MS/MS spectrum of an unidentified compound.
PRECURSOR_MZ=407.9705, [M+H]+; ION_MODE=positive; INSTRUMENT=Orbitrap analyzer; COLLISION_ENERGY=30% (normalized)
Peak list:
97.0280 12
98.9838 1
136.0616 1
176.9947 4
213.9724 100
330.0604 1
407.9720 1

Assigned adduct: [M+H]+. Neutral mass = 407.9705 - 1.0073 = 406.9632 Da.
The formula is C10H11BrN5O6P (+0.5 ppm, RDBE 8).
Fragment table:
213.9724 C5H5BrN5+, loss of C5H7O6P
176.9947 C5H6O5P+, loss of C5H6BrN5O
97.0280 C5H5O2+, loss of C5H7BrN5O4P
Matched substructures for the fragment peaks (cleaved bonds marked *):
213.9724 *n1c(Br)nc2c(N)ncnc21
Class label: Nucleosides, nucleotides, and analogues > Purine nucleotides > Cyclic purine nucleotides
It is 8-Br-cAMP, C10H11BrN5O6P; SMILES string O1C2C(COP1(=O)O)OC(n1c(Br)nc3c(N)ncnc31)C2O.
